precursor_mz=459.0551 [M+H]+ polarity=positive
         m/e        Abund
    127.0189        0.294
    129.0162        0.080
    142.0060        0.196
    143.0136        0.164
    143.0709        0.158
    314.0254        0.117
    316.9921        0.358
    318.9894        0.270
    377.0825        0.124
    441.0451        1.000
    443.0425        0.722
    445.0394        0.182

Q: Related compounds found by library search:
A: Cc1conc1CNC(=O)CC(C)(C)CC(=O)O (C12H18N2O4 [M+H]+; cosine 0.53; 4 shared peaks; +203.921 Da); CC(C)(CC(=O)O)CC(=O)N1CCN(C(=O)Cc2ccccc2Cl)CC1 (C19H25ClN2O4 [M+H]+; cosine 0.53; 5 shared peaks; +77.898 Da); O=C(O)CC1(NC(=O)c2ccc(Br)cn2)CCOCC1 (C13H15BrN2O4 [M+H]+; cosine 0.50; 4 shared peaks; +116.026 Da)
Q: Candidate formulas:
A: C19H20Cl2N2O5S (+1.8 ppm), C16H16FN4O7PS (+3.7 ppm), C12H16F6N4O4S2 (-8.5 ppm); 436 CHNOPSFCl formulas within 10 ppm
Q: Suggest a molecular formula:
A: C19H20Cl2N2O5S
Q: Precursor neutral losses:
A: H2O (water) to 441.0451
Q: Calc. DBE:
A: 10
Q: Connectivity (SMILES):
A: CC(C)(CC(=O)O)CC(=O)Nc1ccc(Cl)c(S(=O)(=O)Nc2cccc(Cl)c2)c1
Q: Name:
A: 4-({4-chloro-3-[(3-chlorophenyl)sulfamoyl]phenyl}carbamoyl)-3,3-dimethylbutanoic acid
Q: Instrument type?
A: Bruker timsTOF Pro 2
Q: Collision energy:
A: 20 eV
Q: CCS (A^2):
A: 200.7
